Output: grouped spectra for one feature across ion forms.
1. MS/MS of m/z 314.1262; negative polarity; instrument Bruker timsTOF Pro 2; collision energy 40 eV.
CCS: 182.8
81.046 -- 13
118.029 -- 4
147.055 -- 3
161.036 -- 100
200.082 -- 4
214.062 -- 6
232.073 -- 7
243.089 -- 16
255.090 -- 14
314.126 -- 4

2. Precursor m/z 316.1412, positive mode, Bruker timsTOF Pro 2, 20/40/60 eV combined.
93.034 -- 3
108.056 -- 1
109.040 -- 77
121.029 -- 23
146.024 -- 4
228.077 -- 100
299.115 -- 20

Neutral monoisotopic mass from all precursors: 315.1335 from 314.1262 as [M-H]-; 315.1339 from 316.1412 as [M+H]+.
Deduce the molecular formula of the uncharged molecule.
C15H17N5O3
Write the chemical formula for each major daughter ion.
from the [M+H]+ precursor, 299.115 C15H15N4O3+; 228.077 C12H10N3O2+; 146.024 C8H4NO2+; 109.040 C5H5N2O+
Annotation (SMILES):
Cn1nccc1C(=O)Nc1ccc(C(=O)NCCC(N)=O)cc1
Give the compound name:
N-{4-[(2-carbamoylethyl)carbamoyl]phenyl}-1-methyl-1H-pyrazole-5-carboxamide
